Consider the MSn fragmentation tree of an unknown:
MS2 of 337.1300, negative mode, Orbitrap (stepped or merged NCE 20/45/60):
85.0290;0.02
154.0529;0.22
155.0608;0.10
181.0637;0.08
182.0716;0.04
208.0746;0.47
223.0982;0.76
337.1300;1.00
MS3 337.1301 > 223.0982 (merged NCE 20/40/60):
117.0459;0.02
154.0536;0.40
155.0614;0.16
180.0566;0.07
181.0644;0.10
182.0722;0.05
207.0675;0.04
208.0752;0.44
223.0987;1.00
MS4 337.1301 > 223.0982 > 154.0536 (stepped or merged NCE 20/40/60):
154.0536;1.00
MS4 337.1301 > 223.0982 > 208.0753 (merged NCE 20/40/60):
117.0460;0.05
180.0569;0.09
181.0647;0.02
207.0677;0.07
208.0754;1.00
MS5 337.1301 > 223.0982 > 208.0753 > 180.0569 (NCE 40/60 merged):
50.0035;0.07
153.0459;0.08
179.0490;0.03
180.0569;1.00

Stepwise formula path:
C18H17N4O3- -(C5H6O3)-> C13H11N4- -(CH3)-> C12H8N4- -(CH2N)-> C11H6N3-
Q: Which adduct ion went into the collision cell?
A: [M-H]-
Q: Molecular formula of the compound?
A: C18H18N4O3
Q: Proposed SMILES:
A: C(=O)(Nc1cnc2c(c1)c(C)nn2-c1ccccc1)C1(O)CCOC1
